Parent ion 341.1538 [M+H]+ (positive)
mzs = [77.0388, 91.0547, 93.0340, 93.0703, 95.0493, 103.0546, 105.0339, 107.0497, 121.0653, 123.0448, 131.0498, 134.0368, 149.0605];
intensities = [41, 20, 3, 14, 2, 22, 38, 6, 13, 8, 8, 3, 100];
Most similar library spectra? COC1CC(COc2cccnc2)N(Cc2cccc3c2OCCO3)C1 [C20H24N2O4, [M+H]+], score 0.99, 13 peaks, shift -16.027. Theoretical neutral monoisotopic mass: 340.1457. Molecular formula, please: C16H24N2O4S. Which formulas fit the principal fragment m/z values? 149.0605 C9H9O2+; 105.0339 C7H5O+; 77.0388 C6H5+. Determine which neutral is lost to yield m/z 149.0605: C7H16N2O2S. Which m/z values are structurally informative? 91.0547 = benzyl/tropylium; 77.0388 = phenyl. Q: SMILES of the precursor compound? CC1CN(S(C)(=O)=O)CCC1NCc1cccc2c1OCCO2. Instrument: Bruker timsTOF Pro 2. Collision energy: 60 eV. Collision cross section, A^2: 174.3.
